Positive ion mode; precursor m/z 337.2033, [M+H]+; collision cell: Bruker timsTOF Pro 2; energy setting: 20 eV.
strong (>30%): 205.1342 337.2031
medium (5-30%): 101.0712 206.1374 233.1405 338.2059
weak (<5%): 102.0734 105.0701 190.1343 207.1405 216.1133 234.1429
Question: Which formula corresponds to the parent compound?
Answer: C20H24N4O
Question: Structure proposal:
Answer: Cc1nc2ccccc2n1CCCNC(=O)NC(C)c1ccccc1
